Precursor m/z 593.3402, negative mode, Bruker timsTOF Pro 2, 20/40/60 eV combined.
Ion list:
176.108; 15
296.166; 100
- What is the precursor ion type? [2M-H]-
- Mass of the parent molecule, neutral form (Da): 297.1729
- Molecular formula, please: C19H23NO2
- Fragment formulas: 296.166 C19H22NO2-, 176.108 C11H14NO-
- Translate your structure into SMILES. CC(C)(C)c1ccc(C(=O)NCCc2ccc(O)cc2)cc1
